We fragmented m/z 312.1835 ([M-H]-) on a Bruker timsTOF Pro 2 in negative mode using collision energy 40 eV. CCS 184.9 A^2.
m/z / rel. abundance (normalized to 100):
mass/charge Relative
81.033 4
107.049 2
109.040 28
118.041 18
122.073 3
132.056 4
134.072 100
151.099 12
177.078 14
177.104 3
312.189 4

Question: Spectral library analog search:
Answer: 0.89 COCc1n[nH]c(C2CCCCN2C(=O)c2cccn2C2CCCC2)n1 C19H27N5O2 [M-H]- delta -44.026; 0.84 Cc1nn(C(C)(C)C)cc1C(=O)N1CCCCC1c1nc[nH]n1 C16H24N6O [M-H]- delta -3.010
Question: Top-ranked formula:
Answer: C17H23N5O
Question: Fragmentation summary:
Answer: 134.072 C7H8N3-; 118.041 C6H4N3-; 109.040 C5H5N2O-
Question: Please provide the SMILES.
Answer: O=C(c1cccn1C1CCCC1)N1CCCCC1c1nc[nH]n1
Question: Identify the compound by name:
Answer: 1-(1-cyclopentyl-1H-pyrrole-2-carbonyl)-2-(1H-1,2,4-triazol-3-yl)piperidine
